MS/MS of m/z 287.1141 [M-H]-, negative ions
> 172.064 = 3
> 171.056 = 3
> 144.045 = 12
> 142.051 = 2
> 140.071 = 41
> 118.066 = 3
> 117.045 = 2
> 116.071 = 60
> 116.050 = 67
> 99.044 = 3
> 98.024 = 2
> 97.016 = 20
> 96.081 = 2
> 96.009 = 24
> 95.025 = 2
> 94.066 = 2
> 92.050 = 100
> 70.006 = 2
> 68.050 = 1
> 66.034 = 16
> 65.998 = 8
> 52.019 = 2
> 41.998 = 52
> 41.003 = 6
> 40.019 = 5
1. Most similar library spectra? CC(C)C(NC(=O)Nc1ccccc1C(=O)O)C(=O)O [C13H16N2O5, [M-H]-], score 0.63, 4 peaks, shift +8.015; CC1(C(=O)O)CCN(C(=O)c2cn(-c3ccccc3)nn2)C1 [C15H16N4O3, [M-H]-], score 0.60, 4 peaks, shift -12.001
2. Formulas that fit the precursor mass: C9H17ClN8O (0.0 ppm), C10H20F3N2O2P (-0.3 ppm), C14H16N4O3 (-3.0 ppm); 15 CHNOPSFCl formulas within 5 ppm
3. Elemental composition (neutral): C14H16N4O3
4. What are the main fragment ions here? 116.071 C5H10NO2-; 99.044 C5H7O2-; 41.998 CNO-; 41.003 C2HO-
5. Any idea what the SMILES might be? CC(C)C(NC(=O)c1cn(-c2ccccc2)nn1)C(=O)O
6. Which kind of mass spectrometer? Orbitrap ID-X
7. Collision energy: NCE 60
